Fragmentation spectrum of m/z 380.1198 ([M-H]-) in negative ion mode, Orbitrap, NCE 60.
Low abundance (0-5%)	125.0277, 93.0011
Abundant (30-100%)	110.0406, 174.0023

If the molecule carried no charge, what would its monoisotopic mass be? 381.1271
Which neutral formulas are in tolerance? C16H20FN5O3S (0.0 ppm), C14H14F3N9O (-0.7 ppm), C16H23ClF3N3S (+4.6 ppm), C11H23N7O4S2 (+4.7 ppm); 58 CHNOPSFCl formulas within 5 ppm
Formula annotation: C16H20FN5O3S
Annotated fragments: 110.0406 C6H5FN-
Tentative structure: CCS(=O)(=O)c1cc(F)ccc1NC(=O)NC1CCCn2nc(C)nc21
